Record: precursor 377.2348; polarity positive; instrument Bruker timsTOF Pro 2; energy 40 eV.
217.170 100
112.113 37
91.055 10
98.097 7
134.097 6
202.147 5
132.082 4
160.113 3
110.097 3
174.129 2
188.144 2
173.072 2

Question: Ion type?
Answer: [M+H]+
Question: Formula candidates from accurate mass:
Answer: C23H28N4O (+3.2 ppm), C15H32N6O3S (+5.0 ppm), C17H33ClN4O3 (+9.1 ppm); 36 CHNOPSFCl formulas within 10 ppm
Question: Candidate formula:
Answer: C23H28N4O
Question: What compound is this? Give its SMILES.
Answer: CC1(C)CN(CCc2nc3ccccc3c(=O)[nH]2)CCN1Cc1ccccc1
